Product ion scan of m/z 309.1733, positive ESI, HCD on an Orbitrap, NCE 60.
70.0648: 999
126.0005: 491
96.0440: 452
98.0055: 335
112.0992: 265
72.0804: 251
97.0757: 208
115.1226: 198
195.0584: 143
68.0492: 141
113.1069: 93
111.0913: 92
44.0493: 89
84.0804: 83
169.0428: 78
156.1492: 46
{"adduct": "[M+H]+", "formula": "C15H24N4OS", "precursor_ion": "C15H25N4OS+", "rdbe": "6", "smiles": "CCN1CCN(C2CCN(C(=O)Cc3cncs3)C2)CC1", "name": "1-[3-(4-ethylpiperazin-1-yl)pyrrolidin-1-yl]-2-(1,3-thiazol-5-yl)ethan-1-one"}
